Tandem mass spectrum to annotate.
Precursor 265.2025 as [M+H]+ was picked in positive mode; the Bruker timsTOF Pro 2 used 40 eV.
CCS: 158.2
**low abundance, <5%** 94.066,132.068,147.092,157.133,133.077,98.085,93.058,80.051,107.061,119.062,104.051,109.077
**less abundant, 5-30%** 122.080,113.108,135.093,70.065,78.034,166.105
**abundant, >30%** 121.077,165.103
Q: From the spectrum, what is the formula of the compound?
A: C14H24N4O
Q: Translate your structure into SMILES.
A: CN1CCN(CC(O)CN(C)c2ccccn2)CC1
